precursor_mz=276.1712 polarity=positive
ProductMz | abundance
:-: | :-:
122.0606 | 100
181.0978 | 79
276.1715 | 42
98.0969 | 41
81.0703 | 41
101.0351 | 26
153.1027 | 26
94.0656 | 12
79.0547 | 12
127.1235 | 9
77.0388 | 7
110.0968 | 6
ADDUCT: [M+H]+
NEUTRAL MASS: 275.1634
CANDIDATE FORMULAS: C15H21N3O2 (+2.0 ppm), C14H26ClNO2 (-4.7 ppm), C10H22ClN7 (+5.1 ppm); 8 CHNOPSFCl formulas within 10 ppm
FORMULA: C15H21N3O2
GROUPS: amide, lactam, piperazine
SMILES: Cc1cc(C)c(C(=O)N2CC(=O)NC3CCCCC32)[nH]1
INSTRUMENT: Bruker timsTOF Pro 2
COLLISION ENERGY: stepped 20/40/60 eV
CCS: 166.4
